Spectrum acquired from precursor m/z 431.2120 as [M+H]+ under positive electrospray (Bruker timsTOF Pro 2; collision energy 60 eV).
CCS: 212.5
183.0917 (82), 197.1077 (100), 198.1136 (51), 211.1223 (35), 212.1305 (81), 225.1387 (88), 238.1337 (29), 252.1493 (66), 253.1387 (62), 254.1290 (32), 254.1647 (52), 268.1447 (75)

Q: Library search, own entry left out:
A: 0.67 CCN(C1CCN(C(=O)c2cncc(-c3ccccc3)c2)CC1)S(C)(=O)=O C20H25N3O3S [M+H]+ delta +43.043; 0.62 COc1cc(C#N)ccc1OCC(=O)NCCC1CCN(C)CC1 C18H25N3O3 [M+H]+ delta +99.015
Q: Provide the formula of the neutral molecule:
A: C22H30N4O3S
Q: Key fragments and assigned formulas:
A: 268.1447 C16H18N3O+, 254.1647 C16H20N3+, 254.1290 C15H16N3O+, 252.1493 C16H18N3+, 238.1337 C15H16N3+, 225.1387 C15H17N2+, 197.1077 C13H13N2+, 183.0917 C12H11N2+
Q: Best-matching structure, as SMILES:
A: CCS(=O)(=O)N(C)C1CCN(C(=O)c2cncc(-c3ccc(N(C)C)cc3)c2)CC1
Q: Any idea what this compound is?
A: N-(1-{5-[4-(dimethylamino)phenyl]pyridine-3-carbonyl}piperidin-4-yl)-N-methylethane-1-sulfonamide
